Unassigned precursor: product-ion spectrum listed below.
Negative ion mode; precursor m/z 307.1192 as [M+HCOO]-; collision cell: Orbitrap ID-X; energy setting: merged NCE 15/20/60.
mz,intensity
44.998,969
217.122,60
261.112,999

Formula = C15H18O4
Smiles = CC1=CC(=O)C(O)C2(C)CC3OC(=O)C(=C)C3CC12
Name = 8-hydroxy-5,8a-dimethyl-3-methylidene-3a,4,4a,8,9,9a-hexahydrobenzo[f][1]benzofuran-2,7-dione
